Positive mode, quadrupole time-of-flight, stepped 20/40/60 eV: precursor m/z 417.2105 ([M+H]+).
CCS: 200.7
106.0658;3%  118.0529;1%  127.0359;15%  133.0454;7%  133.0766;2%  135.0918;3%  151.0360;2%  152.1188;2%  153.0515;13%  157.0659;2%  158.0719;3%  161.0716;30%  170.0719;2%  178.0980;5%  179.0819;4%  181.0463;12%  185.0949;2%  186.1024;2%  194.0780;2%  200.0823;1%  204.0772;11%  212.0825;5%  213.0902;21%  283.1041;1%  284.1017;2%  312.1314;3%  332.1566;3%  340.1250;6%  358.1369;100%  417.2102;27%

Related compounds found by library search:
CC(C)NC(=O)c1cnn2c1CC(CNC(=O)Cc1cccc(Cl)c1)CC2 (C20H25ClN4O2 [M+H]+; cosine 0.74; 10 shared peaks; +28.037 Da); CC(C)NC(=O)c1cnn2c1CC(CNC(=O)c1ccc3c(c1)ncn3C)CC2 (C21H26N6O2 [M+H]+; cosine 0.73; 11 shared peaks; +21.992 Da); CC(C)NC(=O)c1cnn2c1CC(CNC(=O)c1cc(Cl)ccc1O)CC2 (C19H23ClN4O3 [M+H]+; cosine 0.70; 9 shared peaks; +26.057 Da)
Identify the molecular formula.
C22H26F2N4O2
Q: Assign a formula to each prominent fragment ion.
358.1369 C19H18F2N3O2+; 204.0772 C10H10N3O2+; 181.0463 C10H7F2O+; 153.0515 C9H7F2+; 127.0359 C7H5F2+
Which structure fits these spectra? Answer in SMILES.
CC(C)NC(=O)c1cnn2c1CC(CNC(=O)C1CC1c1c(F)cccc1F)CC2
